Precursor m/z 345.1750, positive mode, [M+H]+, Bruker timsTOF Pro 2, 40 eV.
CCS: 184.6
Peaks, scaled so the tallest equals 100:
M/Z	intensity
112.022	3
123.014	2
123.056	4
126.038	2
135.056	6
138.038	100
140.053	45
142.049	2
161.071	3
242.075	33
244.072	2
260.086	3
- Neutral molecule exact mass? 344.1671
- Candidate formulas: C15H31ClFO3P (-1.8 ppm), C18H24N4OS (+1.9 ppm), C17H29ClN2OS (-3.5 ppm), C15H28N4OS2 (-7.9 ppm), C11H25FN4O7 (-8.7 ppm); 49 CHNOPSFCl formulas within 10 ppm
- What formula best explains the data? C18H24N4OS
- Major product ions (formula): 242.075 C13H12N3S+, 140.053 C7H10NS+, 138.038 C7H8NS+
- Report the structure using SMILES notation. c1cnc(NCCCc2nc(C)cs2)c(C(=O)N2CCCCC2)c1
